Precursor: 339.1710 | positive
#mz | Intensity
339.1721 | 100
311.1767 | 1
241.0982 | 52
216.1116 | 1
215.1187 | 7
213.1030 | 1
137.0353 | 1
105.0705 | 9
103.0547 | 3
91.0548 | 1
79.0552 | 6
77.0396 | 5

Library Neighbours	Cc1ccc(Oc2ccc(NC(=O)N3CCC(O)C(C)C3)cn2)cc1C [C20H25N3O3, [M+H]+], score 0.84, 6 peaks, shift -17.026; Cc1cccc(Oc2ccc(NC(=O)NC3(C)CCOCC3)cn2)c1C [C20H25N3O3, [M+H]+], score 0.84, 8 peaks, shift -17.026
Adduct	[M+H]+
Formula	C20H22N2O3
Fragments	241.0982 C14H13N2O2+; 215.1187 C13H15N2O+; 105.0705 C8H9+
Groups	amide, benzene ring, pyridine
Smiles	Cc1cccc(Oc2ccc(NC(=O)C3CC4CCC3O4)cn2)c1C
Instrument	Bruker timsTOF Pro 2
Collision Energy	20/40/60 eV combined
Ccs	189.1
